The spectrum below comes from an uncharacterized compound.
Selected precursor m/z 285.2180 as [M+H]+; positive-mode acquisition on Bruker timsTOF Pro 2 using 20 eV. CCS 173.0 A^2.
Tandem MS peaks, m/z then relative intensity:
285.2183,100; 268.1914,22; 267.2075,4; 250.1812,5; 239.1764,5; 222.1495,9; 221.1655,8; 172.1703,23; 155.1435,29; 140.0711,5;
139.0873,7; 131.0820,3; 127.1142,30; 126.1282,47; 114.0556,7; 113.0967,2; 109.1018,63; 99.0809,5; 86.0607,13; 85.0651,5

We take [M+H]+, so the intact neutral weighs 285.2180 - 1.0073 = 284.2107 Da.
Exam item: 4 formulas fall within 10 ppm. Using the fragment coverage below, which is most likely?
C15H28N2O3 +2.6 ppm, 82%
C13H25FN6 -6.2 ppm, 37%
C15H28F4 -7.0 ppm, 0%
C8H25FN8O2 +8.0 ppm, 15%
C13H25FN6 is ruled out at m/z 172.1703, a fragment that C15H28N2O3 explains as C10H22NO+.
The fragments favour C15H28N2O3 (+2.6 ppm; RDBE 3).
Subformula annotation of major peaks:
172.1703 C10H22NO+, loss of C5H7NO2
155.1435 C10H19O+, loss of C5H10N2O2
127.1142 C8H15O+, loss of C7H14N2O2
126.1282 C8H16N+, loss of C7H13NO3
109.1018 C8H13+, loss of C7H16N2O3
Which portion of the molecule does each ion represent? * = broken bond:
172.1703 *NC1CC(OCC)C1(CC)CC
155.1435 *C1CC(OCC)C1(CC)CC
126.1282 *NC1CC(*)C1(CC)CC
109.1018 *C1CC(*)C1(CC)CC
The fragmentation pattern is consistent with CCOC1CC(NC(=O)C2(N)CC(O)C2)C1(CC)CC, formula C15H28N2O3.
